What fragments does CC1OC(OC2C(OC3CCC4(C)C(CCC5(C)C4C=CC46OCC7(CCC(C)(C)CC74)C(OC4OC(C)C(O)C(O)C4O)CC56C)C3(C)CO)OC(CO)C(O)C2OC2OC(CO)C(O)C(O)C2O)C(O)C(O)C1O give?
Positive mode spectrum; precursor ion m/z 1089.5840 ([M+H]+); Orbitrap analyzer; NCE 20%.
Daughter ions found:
abundant [> 30 %]: 85.028 [C4H5O2+]; 129.054 [C6H9O3+]; 147.065 [C6H11O4+]; 273.097; 309.118; 437.342; 455.352 | less abundant [5–30 %]: 293.123
